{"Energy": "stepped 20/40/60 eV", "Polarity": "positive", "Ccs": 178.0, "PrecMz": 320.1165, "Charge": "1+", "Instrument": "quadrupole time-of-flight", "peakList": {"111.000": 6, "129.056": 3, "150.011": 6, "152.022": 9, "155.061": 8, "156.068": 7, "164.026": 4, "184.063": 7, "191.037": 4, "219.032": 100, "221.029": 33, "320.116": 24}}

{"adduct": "[M+H]+", "formula": "C16H18ClN3O2", "smiles": "Cc1c(C(=O)N2CCOCC2C)cnn1-c1ccc(Cl)cc1"}
